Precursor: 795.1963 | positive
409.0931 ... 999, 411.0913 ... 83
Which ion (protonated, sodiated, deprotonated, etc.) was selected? [2M+Na]+
Deduce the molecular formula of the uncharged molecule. C20H19ClN2O4
Identify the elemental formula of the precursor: C40H38Cl2N4NaO8+
Sum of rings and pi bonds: 12
MS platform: Bruker timsTOF Pro 2
Collision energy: 40 eV
CCS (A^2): 259.5
